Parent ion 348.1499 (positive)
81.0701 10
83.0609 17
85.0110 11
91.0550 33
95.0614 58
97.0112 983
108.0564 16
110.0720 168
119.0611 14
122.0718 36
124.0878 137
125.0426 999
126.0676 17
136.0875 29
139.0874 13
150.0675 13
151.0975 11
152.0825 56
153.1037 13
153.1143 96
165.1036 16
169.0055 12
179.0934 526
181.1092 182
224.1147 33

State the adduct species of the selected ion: [M+H]+
Formulas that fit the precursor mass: C16H21N5O2S (+3.0 ppm), C15H23ClF5N (-3.7 ppm), C11H27FN3O4PS (-5.1 ppm), C9H26N5O5PS (+9.8 ppm); 64 CHNOPSFCl formulas within 10 ppm
Which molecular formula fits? C16H21N5O2S
Fragment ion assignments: 181.1092 C8H13N4O+, 179.0934 C8H11N4O+, 125.0426 C7H9S+, 110.0720 C5H8N3+, 97.0112 C5H5S+
Which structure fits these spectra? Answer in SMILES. CCC(NC(=O)N1CCN(c2cnn(C)c2)C(=O)C1)c1cccs1
Instrument: Bruker timsTOF Pro 2
CE: 40 eV
Collision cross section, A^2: 186.0
